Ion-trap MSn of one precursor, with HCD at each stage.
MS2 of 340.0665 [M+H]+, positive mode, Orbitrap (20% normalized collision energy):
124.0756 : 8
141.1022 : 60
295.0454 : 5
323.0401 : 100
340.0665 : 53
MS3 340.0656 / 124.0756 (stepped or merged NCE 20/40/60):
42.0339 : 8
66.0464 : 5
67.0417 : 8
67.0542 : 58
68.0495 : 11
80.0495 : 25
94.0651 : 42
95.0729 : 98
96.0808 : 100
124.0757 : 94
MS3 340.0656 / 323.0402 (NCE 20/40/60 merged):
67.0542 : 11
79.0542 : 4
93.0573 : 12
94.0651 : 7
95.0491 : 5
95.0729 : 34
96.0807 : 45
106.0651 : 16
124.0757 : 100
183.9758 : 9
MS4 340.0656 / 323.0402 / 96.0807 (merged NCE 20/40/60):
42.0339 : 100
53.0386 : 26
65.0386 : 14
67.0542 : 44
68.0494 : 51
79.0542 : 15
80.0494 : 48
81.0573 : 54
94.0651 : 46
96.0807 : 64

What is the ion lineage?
C14H19BrN3O2+, minus C7H9BrN2O gives C7H10NO+
C14H19BrN3O2+, minus H3N gives C14H16BrN2O2+, minus C8H6BrNO2 gives C6H10N+
Formula	C14H18BrN3O2
Smiles	NC(=O)C1CCN(CC(=O)Nc2ccc(Br)cc2)CC1
